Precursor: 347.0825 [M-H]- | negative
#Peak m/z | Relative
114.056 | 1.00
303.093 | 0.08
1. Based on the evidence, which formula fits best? C15H16N4O4S
2. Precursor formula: C15H15N4O4S-
3. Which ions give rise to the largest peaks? 303.093 C14H15N4O2S-, 114.056 C5H8NO2-
4. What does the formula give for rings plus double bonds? 10
5. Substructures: carboxylic acid, methoxy, urea, benzene ring, pyrrolidine
6. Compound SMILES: COc1ccccc1-c1nnc(NC(=O)N2CCC(C(=O)O)C2)s1
7. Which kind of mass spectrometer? Bruker timsTOF Pro 2
8. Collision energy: 20 eV
9. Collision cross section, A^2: 184.1
